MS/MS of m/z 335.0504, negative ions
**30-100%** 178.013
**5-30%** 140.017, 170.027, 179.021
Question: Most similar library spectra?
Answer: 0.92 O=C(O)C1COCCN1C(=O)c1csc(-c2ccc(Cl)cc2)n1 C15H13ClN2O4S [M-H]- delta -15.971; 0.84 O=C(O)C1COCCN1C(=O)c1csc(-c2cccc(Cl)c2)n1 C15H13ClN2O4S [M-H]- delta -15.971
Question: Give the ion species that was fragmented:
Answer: [M-H]-
Question: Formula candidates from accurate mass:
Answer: C15H13FN2O4S (-1.0 ppm), C9H14FN6O3PS (+2.1 ppm), C19H5FN6 (+5.1 ppm), C17H11F3O4 (-9.7 ppm); 117 CHNOPSFCl formulas within 10 ppm
Question: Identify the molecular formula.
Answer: C15H13FN2O4S
Question: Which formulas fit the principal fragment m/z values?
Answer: 179.021 C9H6FNS-; 178.013 C9H5FNS-
Question: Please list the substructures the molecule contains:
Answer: carboxylic acid; amide; benzene ring; morpholine; thiazole; aryl fluoride
Question: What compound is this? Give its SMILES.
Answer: O=C(O)C1COCCN1C(=O)c1csc(-c2ccc(F)cc2)n1
Question: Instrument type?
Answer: Bruker timsTOF Pro 2
Question: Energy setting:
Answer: 60 eV
Question: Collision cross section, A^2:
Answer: 180.8
